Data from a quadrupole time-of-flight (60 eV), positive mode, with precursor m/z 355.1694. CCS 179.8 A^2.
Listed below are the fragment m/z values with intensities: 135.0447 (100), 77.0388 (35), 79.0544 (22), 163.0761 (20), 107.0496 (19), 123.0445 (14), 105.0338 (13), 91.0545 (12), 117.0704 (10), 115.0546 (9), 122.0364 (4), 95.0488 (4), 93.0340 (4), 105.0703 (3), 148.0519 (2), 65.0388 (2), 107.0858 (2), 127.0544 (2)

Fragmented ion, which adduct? [M+H]+. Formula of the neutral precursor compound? C17H26N2O4S. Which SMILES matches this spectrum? CS(=O)(=O)NC1CCCCC1NCc1cccc2c1OCCCO2.
